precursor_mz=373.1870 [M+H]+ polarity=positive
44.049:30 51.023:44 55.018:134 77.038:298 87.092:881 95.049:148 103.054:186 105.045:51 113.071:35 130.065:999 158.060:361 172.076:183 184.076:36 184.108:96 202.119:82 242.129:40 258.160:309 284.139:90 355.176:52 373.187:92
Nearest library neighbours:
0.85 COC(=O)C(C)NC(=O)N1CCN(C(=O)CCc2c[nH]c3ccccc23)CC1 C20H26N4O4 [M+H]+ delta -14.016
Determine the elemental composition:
C19H24N4O4
Based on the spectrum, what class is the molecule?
Organoheterocyclic compounds > Indoles and derivatives > Tryptamines and derivatives
Propose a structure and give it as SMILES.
O=C(O)CCNC(=O)N1CCN(C(=O)CCc2c[nH]c3ccccc23)CC1
Which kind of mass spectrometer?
Orbitrap ID-X, MSn scans merged into one pseudo-MS2
CE:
stepped or merged NCE 20/30/40/60
